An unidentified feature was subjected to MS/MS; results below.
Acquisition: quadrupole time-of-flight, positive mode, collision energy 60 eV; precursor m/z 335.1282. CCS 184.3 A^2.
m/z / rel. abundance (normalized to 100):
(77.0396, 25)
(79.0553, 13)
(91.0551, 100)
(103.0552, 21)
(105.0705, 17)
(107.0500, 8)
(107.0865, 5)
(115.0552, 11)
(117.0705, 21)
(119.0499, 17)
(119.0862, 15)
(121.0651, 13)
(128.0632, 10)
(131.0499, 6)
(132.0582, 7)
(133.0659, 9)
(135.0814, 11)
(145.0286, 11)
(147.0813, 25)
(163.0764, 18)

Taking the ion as [M+H]+, the neutral mass is 335.1282 - 1.0073 = 334.1209 Da.
Taking C16H19ClN4O2 from the 76 candidates at 10 ppm (+3.8 ppm error, RDBE 9).
Interpreting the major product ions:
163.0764 C10H11O2+, loss of C6H9ClN4
147.0813 C10H11O+, loss of C6H9ClN4O
119.0862 C9H11+, loss of C7H9ClN4O2
119.0499 C8H7O+, loss of C8H13ClN4O
117.0705 C9H9+, loss of C7H11ClN4O2
105.0705 C8H9+, loss of C8H11ClN4O2
103.0552 C8H7+, loss of C8H13ClN4O2
91.0551 C7H7+, loss of C9H13ClN4O2; benzyl/tropylium
77.0396 C6H5+, loss of C10H15ClN4O2; phenyl
Everything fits CCOc1cc2c(cc1CNc1ncnc(N)c1Cl)OC(C)C2, a C16H19ClN4O2 molecule.
